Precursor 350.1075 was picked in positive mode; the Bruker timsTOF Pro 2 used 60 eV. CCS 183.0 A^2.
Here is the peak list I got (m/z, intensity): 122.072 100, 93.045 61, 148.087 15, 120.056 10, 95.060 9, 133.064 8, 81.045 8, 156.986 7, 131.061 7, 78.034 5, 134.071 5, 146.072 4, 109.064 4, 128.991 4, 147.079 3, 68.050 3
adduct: [M+H]+
neutral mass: 349.0993
formula: C17H17ClFN3O2
smiles: C1CC(O)CCN1c1ncccc1NC(=O)c1ccc(Cl)cc1F
